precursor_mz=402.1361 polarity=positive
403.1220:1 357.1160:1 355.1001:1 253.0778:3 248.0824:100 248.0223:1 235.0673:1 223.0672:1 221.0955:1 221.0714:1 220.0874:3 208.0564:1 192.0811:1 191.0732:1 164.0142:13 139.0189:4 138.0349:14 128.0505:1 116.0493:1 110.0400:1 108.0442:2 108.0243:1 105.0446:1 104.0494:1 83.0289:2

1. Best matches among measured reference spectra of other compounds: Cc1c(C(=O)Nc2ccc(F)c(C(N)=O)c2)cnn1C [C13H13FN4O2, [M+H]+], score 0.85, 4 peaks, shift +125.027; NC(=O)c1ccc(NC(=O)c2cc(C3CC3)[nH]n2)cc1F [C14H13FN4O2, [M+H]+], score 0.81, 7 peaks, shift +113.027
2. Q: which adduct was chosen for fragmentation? [M+H]+
3. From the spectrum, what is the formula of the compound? C22H16FN5O2
4. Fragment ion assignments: 164.0142 C8H3FNO2+; 138.0349 C7H5FNO+
5. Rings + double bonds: 17
6. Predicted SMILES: NC(=O)c1cc(NC(=O)c2cn(-c3ccccc3)nc2-c2ccncc2)ccc1F
7. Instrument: Orbitrap ID-X
8. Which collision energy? NCE 60
